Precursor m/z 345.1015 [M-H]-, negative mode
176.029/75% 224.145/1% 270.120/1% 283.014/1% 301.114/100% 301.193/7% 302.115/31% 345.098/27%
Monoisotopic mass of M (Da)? 346.1084. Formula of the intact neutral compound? C18H19ClN2O3. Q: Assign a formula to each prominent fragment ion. 301.114 C17H18ClN2O-; 176.029 C10H7ClN-. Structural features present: carboxylic acid, amide, benzene ring, pyridine, piperidine, aryl chloride. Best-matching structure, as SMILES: Cc1ccc2cc(Cl)cc(C(=O)N3CCCCC3CC(=O)O)c2n1. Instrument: Bruker timsTOF Pro 2. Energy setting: 20 eV. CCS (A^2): 189.5.
